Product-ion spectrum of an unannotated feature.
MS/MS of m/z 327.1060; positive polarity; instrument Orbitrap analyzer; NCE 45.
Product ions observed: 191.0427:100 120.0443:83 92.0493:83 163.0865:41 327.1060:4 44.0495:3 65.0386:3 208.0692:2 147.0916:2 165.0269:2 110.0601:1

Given [M+H]+, one obtains M = 327.1060 - 1.0073 = 326.0987 Da.
33 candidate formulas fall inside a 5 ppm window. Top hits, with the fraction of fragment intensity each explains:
C12H10N10O2 -0.3 ppm, 100%
C14H13F3N4O2 -1.0 ppm, 100%
C12H18N6OS2 +1.1 ppm, 100%
C11H14N6O6 +3.8 ppm, 100%
Fragments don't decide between C14H13F3N4O2 and C12H10N10O2 here. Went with C14H13F3N4O2 (-1.0 ppm, RDBE 9).
Fragment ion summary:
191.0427 C7H6F3N2O+, loss of C7H8N2O
163.0865 C9H11N2O+, loss of C5H3F3N2O
120.0443 C7H6NO+, loss of C7H8F3N3O
92.0493 C6H6N+, loss of C8H8F3N3O2
44.0495 C2H6N+, loss of C12H8F3N3O2
The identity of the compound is O=C(Cc1cccnc1)NCCn1nc(C(F)(F)F)ccc1=O, formula C14H13F3N4O2.
